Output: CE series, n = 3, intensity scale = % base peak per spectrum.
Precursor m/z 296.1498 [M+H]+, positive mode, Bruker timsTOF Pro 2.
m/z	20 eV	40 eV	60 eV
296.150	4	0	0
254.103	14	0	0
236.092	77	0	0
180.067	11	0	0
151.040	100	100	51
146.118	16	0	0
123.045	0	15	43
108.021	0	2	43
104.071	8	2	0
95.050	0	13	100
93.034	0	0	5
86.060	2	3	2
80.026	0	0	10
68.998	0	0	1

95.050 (C6H7O+) becomes the base peak at high energy, while 151.040 (C8H7O3+) holds that role at low energy.
Fragment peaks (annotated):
254.103 C12H16NO5+, 236.092 C12H14NO4+, 180.067 C9H10NO3+, 151.040 C8H7O3+, 146.118 C7H16NO2+, 123.045 C7H7O2+, 108.021 C6H4O2+, 95.050 C6H7O+
Identify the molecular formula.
C15H21NO5
Structure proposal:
COc1ccc(O)c(C(=O)NCC(C)C(=O)OC(C)C)c1
